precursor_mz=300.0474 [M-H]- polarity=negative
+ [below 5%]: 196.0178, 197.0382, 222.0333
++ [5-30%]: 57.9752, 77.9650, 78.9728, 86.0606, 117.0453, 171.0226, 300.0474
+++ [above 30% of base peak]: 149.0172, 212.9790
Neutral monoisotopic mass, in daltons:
301.0555
What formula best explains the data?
C11H15N3O3S2
Fragment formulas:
212.9790 C7H5N2O2S2-; 171.0226 C6H7N2O2S-; 149.0172 C7H5N2S-; 86.0606 C4H8NO-; 78.9728 HNO2S-; 77.9650 NO2S-; 57.9752 CNS-
Key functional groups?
aniline nitrogen; sulfonamide; benzene ring; morpholine
SMILES:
c1cc(NC(=S)N2CCOCC2)ccc1S(N)(=O)=O
MS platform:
Orbitrap ID-X
CE:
NCE 45%
